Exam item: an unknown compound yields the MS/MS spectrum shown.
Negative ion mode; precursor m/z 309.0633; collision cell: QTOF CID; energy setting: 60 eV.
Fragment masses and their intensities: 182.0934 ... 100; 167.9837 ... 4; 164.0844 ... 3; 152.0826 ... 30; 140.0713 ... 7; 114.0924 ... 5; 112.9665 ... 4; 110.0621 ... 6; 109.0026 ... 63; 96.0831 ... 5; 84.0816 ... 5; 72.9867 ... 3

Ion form [M-H]-; neutral M computed as 309.0633 + 1.0073 = 310.0706.
Mass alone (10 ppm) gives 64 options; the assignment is C10H13F3N4O2S, error -1.8 ppm, RDBE 5.
Assign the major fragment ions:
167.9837 C3HF3N3S-, loss of C7H11NO2
140.0713 C7H10NO2-, loss of C3H2F3N3S
114.0924 C6H12NO-, loss of C4F3N3OS
96.0831 C6H10N-, loss of C4H2F3N3O2S
84.0816 C5H10N-, loss of C5H2F3N3O2S
Confirmed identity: 3-ethyl-N-[5-(trifluoromethyl)-1,3,4-thiadiazol-2-yl]morpholine-4-carboxamide, C10H13F3N4O2S, CCC1COCCN1C(=O)Nc1nnc(C(F)(F)F)s1
